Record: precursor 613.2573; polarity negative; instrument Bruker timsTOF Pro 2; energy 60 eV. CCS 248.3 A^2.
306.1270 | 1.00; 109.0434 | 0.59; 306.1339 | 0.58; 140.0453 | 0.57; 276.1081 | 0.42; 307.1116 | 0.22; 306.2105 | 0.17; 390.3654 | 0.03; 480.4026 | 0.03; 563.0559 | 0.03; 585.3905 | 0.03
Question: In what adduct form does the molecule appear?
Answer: [2M-H]-
Question: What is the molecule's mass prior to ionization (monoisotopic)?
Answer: 307.1332
Question: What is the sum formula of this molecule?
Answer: C15H18FN3O3
Question: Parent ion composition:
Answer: C30H35F2N6O6-
Question: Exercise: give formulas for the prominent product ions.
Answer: 140.0453 C5H6N3O2-
Question: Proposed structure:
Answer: Cn1nc(C(=O)NC(C)(CO)Cc2ccccc2F)cc1O
